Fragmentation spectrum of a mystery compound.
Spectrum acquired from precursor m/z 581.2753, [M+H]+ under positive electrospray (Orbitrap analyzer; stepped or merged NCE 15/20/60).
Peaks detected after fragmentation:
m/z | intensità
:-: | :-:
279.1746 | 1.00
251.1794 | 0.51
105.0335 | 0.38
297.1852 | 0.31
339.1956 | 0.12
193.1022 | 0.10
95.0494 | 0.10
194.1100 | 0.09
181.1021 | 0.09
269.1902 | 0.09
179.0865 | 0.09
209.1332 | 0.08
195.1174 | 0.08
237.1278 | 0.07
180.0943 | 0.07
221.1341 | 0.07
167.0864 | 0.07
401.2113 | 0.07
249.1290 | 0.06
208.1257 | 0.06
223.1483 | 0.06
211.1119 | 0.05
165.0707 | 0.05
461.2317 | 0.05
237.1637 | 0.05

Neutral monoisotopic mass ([M+H]+): 581.2753 - 1.0073 = 580.2680 Da
Formula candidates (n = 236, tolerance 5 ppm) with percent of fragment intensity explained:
C24H34F2N10O5 -0.3 ppm, 100%
C29H37ClN8O3 +0.5 ppm, 100%
C28H37N8O4P +0.8 ppm, 100%
C33H40O9 +1.4 ppm, 100%
Equal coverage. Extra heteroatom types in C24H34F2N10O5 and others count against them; C33H40O9 stands (+1.4 ppm, RDBE 14).
Which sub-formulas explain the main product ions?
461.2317 C29H33O5+, loss of C4H8O4
401.2113 C27H29O3+, loss of C6H12O6
339.1956 C22H27O3+, loss of C11H14O6
105.0335 C7H5O+, loss of C26H36O8; benzoyl
95.0494 C6H7O+, loss of C27H34O8
Explained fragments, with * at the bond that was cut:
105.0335 *C(=O)c1ccccc1
Biosynthetic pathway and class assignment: Terpenoids / Diterpenoids
Compound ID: Euphorbia factor L7b; molecular formula C33H40O9; SMILES CC(=O)OCC1=CCC2C(C=C(C)C(=O)C3(OC(C)=O)CC(C)C(OC(=O)c4ccccc4)C3C1OC(C)=O)C2(C)C
